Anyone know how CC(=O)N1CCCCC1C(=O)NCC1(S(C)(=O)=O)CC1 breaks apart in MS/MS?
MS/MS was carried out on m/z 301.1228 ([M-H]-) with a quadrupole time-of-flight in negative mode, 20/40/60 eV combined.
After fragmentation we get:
301.124 (50, C13H21N2O4S-), 259.113 (100, C11H19N2O3S-), 152.072 (4, C8H10NO2-), 119.017 (9, C4H7O2S-), 78.987 (22, CH3O2S-), 63.963 (3, O2S-)
